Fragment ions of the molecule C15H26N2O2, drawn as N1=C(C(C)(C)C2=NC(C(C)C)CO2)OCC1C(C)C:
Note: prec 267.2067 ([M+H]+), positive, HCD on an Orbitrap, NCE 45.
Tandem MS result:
- ABUNDANT [> 30 %]: 69.069 [C5H9+] 181.133 [C10H17N2O+]
- LESS ABUNDANT [5–30 %]: 41.038 [C3H5+] 45.033 [C2H5O+] 68.049 [C4H6N+] 70.065 [C4H8N+] 113.071 [C5H9N2O+] 125.071 [C6H9N2O+] 139.086 [C7H11N2O+] 267.207 [C15H27N2O2+]
- LOW ABUNDANCE [≤ 5 %]: 85.076 [C4H9N2+] 154.122 [C9H16NO+]
